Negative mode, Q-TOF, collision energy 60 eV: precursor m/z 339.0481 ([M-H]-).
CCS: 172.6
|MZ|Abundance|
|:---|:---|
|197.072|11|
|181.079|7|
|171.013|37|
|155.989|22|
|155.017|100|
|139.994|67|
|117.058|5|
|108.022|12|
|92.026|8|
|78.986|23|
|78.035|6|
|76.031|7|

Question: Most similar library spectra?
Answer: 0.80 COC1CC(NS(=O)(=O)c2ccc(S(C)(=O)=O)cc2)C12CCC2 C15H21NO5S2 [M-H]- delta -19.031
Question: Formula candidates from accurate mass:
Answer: C14H16N2O4S2 (+0.7 ppm), C7H19ClFN4O4PS (+4.9 ppm), C16H17ClO4S (+5.2 ppm), C10H13F5O7 (-8.1 ppm); 119 CHNOPSFCl formulas within 10 ppm
Question: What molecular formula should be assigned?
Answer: C14H16N2O4S2
Question: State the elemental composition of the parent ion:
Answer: C14H15N2O4S2-
Question: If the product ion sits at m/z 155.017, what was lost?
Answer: C7H8N2O2S
Question: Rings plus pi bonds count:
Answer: 8
Question: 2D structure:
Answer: CC(NS(=O)(=O)c1ccc(S(C)(=O)=O)cc1)c1cccnc1
